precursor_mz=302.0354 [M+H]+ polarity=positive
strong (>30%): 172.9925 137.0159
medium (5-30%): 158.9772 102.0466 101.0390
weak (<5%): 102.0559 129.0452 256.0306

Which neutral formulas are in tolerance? C13H13Cl2NO3 (+2.9 ppm), C10H9FN3O5P (+5.8 ppm), C7H11ClF2N5O2P (-8.5 ppm); 61 CHNOPSFCl formulas within 10 ppm
Deduce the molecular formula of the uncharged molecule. C13H13Cl2NO3
Elucidated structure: O=C(CCc1cccc(Cl)c1Cl)NC1(C(=O)O)CC1
MS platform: Bruker timsTOF Pro 2
CE: 40 eV
